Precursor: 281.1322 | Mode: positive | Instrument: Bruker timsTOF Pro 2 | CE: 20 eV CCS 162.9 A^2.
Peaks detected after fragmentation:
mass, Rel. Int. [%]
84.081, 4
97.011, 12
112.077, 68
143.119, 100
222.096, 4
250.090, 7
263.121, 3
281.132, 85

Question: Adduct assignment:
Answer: [M+H]+
Question: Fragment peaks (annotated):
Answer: 250.090 C13H16NO2S+; 143.119 C7H15N2O+; 112.077 C6H10NO+; 97.011 C5H5S+; 84.081 C5H10N+
Question: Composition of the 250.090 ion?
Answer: C13H16NO2S+
Question: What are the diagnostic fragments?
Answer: 84.081 = tetrahydropyridinium (piperidine type)
Question: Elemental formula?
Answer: C14H20N2O2S
Question: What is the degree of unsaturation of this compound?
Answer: 6
Question: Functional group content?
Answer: amide; piperidine; thiophene
Question: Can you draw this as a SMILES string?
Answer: c1csc(CCC(=O)N2CCC(C(=O)NC)CC2)c1
Question: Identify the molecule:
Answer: N-methyl-1-[3-(thiophen-2-yl)propanoyl]piperidine-4-carboxamide
